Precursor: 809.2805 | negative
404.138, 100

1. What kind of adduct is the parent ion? [2M-H]-
2. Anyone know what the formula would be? C21H19N5O4
3. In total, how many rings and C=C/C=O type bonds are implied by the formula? 15
4. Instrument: Bruker timsTOF Pro 2
5. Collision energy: 40 eV
6. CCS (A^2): 272.9
